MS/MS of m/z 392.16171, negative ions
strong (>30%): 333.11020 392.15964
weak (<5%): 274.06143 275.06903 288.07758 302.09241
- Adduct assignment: [M-H]-
- Formula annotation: C22H23N3O4
- Structure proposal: C#Cc1cccc(Nc2ncnc3cc(OCCOC)c(OCCOC)cc23)c1
- What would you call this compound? Erlotinib
- MS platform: Orbitrap ID-X
- CE: NCE 20
